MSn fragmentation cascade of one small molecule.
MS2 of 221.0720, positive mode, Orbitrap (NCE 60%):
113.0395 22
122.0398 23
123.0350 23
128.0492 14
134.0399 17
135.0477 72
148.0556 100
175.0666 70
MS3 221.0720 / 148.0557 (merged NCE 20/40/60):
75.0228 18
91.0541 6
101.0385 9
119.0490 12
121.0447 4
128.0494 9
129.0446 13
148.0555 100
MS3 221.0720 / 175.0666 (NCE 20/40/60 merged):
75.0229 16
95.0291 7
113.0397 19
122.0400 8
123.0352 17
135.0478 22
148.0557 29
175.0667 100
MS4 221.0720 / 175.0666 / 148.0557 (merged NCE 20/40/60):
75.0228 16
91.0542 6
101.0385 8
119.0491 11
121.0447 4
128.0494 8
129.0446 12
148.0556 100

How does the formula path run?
C11H10FN2O2+, minus CH2O2 gives C10H8FN2+, minus CHN gives C9H7FN+
Q: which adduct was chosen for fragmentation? [M+H]+
Determine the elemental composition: C11H9FN2O2
Enter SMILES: O=C(O)Cc1ccn(-c2ccc(F)cc2)n1
